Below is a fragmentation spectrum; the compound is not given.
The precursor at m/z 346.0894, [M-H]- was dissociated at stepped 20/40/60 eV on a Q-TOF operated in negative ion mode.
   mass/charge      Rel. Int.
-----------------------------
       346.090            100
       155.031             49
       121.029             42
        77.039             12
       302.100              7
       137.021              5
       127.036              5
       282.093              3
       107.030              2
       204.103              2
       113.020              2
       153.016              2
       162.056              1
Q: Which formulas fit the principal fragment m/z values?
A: 302.100 C17H14F2NO2-, 155.031 C8H5F2O-, 137.021 C8H3F2-, 121.029 C7H5O2-, 77.039 C6H5-
Q: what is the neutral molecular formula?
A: C18H15F2NO4
Q: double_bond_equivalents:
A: 11
Q: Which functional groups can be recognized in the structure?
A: carboxylic acid; amide; benzene ring; morpholine; aryl fluoride
Q: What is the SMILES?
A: O=C(O)c1cccc(C(=O)N2CCOC(c3ccc(F)c(F)c3)C2)c1
